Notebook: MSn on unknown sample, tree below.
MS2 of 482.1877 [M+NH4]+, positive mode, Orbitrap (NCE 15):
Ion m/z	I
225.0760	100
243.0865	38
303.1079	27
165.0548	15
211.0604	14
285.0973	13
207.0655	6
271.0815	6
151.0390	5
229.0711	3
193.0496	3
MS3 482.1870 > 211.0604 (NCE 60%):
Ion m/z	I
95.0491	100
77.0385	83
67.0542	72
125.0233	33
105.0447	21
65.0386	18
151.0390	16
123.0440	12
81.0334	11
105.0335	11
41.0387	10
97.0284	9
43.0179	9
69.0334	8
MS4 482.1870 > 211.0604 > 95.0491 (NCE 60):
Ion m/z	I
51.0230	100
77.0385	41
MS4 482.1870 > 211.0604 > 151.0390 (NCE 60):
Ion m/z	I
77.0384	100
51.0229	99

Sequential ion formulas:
C19H32NO13+ -(C9H21NO8)-> C10H11O5+ -(C4H4O4)-> C6H7O+
C19H32NO13+ -(C9H21NO8)-> C10H11O5+ -(C2H4O2)-> C8H7O3+
Question: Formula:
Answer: C19H28O13
Question: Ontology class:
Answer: Lipids and lipid-like molecules > Prenol lipids > Terpene glycosides
Question: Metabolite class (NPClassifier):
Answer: Terpenoids / Monoterpenoids / Secoiridoid monoterpenoids
Question: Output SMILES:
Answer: COC(=O)C1=COC(OC2OC(CO)C(O)C(O)C2O)C(C(C)OC(C)=O)C1CC(=O)O
Question: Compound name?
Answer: Diderroside
